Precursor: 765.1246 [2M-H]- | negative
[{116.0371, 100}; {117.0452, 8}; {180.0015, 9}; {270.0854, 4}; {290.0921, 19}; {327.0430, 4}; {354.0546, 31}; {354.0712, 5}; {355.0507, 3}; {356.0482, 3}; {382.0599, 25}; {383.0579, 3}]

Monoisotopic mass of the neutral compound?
383.0664
What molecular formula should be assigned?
C15H12F3N5O2S
Structure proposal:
c1(NS(=O)(=O)c2cccc(-n3cnnn3)c2)ccc(C)c(C(F)(F)F)c1
MS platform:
Bruker timsTOF Pro 2
Which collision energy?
60 eV
CCS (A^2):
256.8
